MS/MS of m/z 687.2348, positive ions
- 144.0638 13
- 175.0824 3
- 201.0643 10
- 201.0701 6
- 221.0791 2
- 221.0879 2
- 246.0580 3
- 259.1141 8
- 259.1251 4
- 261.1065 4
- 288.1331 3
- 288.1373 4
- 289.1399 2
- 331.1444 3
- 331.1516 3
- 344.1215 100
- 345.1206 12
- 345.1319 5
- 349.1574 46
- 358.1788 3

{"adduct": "[2M+H]+", "formula": "C15H16F3N3O3", "fragments": "344.1215 C15H17F3N3O3+; 144.0638 C4H9F3NO+", "groups": "alcohol, urea, benzene ring, pyridine, trifluoromethyl", "smiles": "CN(CC(O)C(F)(F)F)C(=O)NCc1cc(=O)[nH]c2ccccc12", "instrument": "Bruker timsTOF Pro 2", "collision_energy": "40 eV", "ccs": "242.2"}
